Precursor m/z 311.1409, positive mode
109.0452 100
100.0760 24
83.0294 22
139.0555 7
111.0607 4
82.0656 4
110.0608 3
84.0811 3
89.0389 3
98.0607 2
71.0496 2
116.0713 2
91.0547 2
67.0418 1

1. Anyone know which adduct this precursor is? [M+H]+
2. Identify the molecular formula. C15H19FN2O4
3. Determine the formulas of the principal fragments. 139.0555 C8H8FO+, 111.0607 C7H8F+, 109.0452 C7H6F+, 100.0760 C5H10NO+, 83.0294 C5H4F+
4. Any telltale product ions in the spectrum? 109.0452 = fluorobenzyl, 84.0811 = tetrahydropyridinium (piperidine type)
5. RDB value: 7
6. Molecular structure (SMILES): COc1ccc(F)cc1CC(=O)N1CCCC(O)(C(N)=O)C1
7. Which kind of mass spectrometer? Bruker timsTOF Pro 2
8. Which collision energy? 60 eV
9. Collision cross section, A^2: 167.2
